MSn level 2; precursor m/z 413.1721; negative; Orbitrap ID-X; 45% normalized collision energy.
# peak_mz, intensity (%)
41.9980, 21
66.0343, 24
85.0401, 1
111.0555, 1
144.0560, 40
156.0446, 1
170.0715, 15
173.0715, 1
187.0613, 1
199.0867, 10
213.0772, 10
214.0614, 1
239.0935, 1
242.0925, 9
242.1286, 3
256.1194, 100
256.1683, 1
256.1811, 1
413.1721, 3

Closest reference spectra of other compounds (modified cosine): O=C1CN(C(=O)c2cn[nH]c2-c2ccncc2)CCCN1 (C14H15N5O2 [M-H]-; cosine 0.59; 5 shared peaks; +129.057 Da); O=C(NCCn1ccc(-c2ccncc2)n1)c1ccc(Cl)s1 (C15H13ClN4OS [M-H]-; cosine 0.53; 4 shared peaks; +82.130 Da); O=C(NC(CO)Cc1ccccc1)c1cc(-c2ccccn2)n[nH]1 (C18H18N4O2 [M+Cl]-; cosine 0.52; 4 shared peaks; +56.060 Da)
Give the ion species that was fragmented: [M-H]-
Enter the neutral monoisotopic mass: 414.1804
What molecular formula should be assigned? C23H22N6O2
State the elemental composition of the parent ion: C23H21N6O2-
Which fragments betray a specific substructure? 41.9980 = cyanate
Groups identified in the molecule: amide; benzene ring; pyridine; indole; piperazine; pyrazole
2D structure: c1cccc2[nH]cc(CC(=O)N3CCN(C(=O)c4cc(-c5ccncc5)n[nH]4)CC3)c12
Identify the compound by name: 2-(1H-INDOL-3-YL)-1-{4-[5-(PYRIDIN-4-YL)-1H-PYRAZOLE-3-CARBONYL]PIPERAZIN-1-YL}ETHAN-1-ONE
